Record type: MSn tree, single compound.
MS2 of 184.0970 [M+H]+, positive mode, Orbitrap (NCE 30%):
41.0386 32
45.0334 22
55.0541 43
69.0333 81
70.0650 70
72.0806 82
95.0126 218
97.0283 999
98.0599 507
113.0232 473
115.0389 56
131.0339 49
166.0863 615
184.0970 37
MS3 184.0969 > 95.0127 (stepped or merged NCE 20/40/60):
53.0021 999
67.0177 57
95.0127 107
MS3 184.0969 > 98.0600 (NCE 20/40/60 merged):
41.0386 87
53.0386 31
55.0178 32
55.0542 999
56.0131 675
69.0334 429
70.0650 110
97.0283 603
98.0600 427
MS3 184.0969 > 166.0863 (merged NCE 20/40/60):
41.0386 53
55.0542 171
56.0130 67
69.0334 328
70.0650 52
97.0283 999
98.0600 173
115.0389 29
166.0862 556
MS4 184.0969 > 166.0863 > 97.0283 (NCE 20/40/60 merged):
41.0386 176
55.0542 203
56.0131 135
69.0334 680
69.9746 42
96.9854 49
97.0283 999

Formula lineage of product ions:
C9H14NO3+ -(C4H11NO)-> C5H3O2+
C9H14NO3+ -(C4H6O2)-> C5H8NO+
C9H14NO3+ -(H2O)-> C9H12NO2+ -(C4H7N)-> C5H5O2+
1. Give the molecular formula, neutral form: C9H13NO3
2. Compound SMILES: O=C(O)C1(C(=O)N2CCCC2)CC1
